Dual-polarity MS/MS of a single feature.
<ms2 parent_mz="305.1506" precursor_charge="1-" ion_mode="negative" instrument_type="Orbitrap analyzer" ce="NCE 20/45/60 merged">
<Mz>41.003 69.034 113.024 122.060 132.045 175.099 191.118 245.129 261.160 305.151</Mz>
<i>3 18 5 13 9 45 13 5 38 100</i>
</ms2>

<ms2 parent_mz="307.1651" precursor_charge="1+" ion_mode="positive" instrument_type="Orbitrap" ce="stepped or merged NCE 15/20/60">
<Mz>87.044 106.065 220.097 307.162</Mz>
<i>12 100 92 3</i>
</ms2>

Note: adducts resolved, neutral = 306.1579 from 305.1506 as [M-H]-, 306.1578 from 307.1651 as [M+H]+.
Q: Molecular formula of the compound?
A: C16H22N2O4
Q: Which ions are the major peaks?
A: from the [M+H]+ precursor, 220.097 C12H14NO3+, 106.065 C7H8N+, 87.044 C4H7O2+
Q: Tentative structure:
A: O=C(O)CCCC(=O)Nc1ccc(CN2CCOCC2)cc1
